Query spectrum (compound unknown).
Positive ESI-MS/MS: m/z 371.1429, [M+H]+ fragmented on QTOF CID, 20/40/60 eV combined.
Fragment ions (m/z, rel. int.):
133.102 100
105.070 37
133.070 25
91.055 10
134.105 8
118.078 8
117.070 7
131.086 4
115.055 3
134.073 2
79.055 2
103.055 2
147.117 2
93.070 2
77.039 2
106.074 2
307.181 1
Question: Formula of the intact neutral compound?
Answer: C20H22N2O3S
Question: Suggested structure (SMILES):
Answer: Cc1ccc(-c2noc(CS(=O)(=O)Cc3ccc(C(C)C)cc3)n2)cc1
